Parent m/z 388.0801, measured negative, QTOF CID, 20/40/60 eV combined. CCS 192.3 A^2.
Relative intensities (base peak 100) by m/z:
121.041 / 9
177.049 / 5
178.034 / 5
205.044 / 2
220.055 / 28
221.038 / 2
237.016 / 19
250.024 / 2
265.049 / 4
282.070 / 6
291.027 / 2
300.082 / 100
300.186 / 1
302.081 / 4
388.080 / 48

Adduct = [M-H]-
Formula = C18H19N3O3S2
Smiles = CC(Sc1nc2sc3c(c2c(=O)[nH]1)CCCC3)C(=O)NCc1ccco1
